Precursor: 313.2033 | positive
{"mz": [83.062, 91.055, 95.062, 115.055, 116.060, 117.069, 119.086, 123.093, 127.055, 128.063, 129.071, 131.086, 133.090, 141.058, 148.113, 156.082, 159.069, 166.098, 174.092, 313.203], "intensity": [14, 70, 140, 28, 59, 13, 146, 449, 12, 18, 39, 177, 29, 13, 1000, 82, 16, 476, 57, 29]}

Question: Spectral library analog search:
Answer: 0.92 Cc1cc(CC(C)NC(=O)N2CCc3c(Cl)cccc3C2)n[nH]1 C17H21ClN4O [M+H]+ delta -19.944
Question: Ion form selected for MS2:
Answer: [M+H]+
Question: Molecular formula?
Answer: C18H24N4O
Question: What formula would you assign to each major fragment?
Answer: 166.098 C8H12N3O+; 148.113 C10H14N+; 131.086 C10H11+; 123.093 C7H11N2+; 119.086 C9H11+
Question: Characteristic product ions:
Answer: 91.055 = benzyl/tropylium
Question: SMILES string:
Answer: Cc1cc(CC(C)NC(=O)N2CCc3c(C)cccc3C2)n[nH]1
Question: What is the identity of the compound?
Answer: 5-methyl-N-[1-(5-methyl-1H-pyrazol-3-yl)propan-2-yl]-1,2,3,4-tetrahydroisoquinoline-2-carboxamide
Question: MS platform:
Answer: Bruker timsTOF Pro 2
Question: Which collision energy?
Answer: stepped 20/40/60 eV
